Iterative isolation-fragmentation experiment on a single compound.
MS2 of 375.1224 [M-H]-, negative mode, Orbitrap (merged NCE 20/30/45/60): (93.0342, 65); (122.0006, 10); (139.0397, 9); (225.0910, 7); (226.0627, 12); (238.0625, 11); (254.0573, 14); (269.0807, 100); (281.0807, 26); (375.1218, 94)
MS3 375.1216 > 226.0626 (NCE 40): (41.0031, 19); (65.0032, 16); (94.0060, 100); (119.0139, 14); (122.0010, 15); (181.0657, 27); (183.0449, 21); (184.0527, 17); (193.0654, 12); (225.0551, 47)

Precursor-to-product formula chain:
C23H19O5- -(C9H9O2)-> C14H10O3-
Provide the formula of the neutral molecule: C23H20O5. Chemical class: Diarylheptanoids / Linear diarylheptanoids. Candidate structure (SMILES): COc1cc(O)c(Cc2ccccc2O)c(O)c1C(=O)C=Cc1ccccc1.
